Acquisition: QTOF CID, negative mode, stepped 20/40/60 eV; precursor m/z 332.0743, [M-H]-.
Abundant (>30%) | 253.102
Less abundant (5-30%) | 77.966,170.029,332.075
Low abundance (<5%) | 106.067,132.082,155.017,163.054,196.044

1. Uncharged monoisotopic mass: 333.0817
2. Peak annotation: 253.102 C12H17N2O2S-, 170.029 C7H8NO2S-, 77.966 NO2S-
3. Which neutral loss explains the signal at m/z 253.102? HNO2S
4. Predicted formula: C12H19N3O4S2
5. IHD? 5
6. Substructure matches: sulfonamide; benzene ring; piperidine
7. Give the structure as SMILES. Cc1ccc(S(=O)(=O)NC2CCN(S(N)(=O)=O)CC2)cc1
